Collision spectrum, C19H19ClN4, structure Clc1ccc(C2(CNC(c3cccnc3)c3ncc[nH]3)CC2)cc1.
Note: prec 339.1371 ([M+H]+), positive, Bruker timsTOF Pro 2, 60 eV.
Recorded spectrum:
MEDIUM (5–30 %):
137.016 [C8H6Cl+] 130.078 [C10H10+] 129.070 [C10H9+] 125.016 [C7H6Cl+] 104.050 [C7H6N+] 102.046 [C8H6+] 101.039 [C8H5+] 90.034 [C6H4N+]
STRONG (> 30 %):
158.072 [C9H8N3+] 157.064 [C9H7N3+] 131.061 [C8H7N2+] 117.046
CCS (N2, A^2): 181.2
